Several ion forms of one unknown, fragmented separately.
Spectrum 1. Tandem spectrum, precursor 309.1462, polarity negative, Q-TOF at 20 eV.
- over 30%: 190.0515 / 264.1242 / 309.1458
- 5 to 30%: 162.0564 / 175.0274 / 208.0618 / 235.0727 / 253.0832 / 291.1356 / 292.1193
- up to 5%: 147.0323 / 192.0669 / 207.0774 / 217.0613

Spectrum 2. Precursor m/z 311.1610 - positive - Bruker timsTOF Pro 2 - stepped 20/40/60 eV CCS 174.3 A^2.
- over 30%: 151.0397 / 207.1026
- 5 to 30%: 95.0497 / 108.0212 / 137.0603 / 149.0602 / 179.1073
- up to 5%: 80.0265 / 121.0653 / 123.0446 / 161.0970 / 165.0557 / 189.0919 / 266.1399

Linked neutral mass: 310.1535 from 309.1462 as [M-H]-, 310.1537 from 311.1610 as [M+H]+
Question: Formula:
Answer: C15H22N2O5
Question: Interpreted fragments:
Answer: from the [M+H]+ precursor, 207.1026 C12H15O3+, 179.1073 C11H15O2+, 151.0397 C8H7O3+, 149.0602 C9H9O2+, 95.0497 C6H7O+
Question: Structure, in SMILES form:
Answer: COc1ccc(C(=O)NCC(O)C(N)=O)c(OCC(C)C)c1
